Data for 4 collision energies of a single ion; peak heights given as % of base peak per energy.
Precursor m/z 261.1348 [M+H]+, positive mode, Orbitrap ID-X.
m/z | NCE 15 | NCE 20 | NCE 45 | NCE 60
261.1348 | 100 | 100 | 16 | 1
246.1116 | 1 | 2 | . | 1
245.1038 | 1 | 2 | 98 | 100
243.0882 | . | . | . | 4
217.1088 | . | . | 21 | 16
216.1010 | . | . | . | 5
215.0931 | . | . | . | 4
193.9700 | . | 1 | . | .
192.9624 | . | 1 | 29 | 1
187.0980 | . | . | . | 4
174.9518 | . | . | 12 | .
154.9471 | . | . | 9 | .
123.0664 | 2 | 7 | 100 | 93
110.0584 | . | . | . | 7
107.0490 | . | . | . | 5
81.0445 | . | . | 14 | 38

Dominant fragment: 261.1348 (C13H17N4O2+) at low energy, 245.1038 (C12H13N4O2+) at high energy.
Question: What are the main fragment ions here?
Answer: 245.1038 C12H13N4O2+; 217.1088 C11H13N4O+; 123.0664 C5H7N4+
Question: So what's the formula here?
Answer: C13H16N4O2
Question: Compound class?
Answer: Benzene and substituted derivatives / Methoxybenzenes
Question: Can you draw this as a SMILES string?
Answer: COc1ccc(Cc2cnc(N)nc2N)cc1OC
Question: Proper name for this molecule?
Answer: Diaveridine
